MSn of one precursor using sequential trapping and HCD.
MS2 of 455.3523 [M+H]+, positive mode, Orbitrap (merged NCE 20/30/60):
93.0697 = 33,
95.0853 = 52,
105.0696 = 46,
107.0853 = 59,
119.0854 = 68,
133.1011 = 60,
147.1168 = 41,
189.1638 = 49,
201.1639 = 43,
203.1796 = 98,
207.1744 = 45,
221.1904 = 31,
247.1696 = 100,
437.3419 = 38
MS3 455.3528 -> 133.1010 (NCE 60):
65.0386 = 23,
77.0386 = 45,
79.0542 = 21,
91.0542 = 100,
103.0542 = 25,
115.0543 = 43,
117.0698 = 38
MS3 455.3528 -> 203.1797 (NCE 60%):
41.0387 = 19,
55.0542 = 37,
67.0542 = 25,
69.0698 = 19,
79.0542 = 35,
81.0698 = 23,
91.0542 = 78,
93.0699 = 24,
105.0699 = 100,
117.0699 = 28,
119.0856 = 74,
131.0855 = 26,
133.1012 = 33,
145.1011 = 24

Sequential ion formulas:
C30H47O3+ -(C20H34O3)-> C10H13+
C30H47O3+ -(C15H24O3)-> C15H23+
- Which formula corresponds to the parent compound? C30H46O3
- Chemical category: Triterpenoids
- Assigned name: 3-Hydroxy-11-ursen-28,13-olide
- Proposed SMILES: CC1CCC23CCC4(C)C5(C)CCC6C(C)(C)C(O)CCC6(C)C5C=CC4(OC2=O)C3C1C
- Biological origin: Eucalyptus tereticornis, Eucalyptus camaldulensis
